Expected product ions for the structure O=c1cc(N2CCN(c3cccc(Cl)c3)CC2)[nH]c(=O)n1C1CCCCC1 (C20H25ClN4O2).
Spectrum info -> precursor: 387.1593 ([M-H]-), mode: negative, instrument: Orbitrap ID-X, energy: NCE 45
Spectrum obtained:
strong (>30%): 126.011 [C6H5ClN-] 234.124 [C12H16N3O2-]
medium (5-30%): 147.092 [C9H11N2-] 260.139 [C14H18N3O2-] 318.100 [C16H17ClN3O2-] 387.158 [C20H24ClN4O2-]
weak (<5%): 109.040 [C5H5N2O-] 195.069 [C10H12ClN2-]
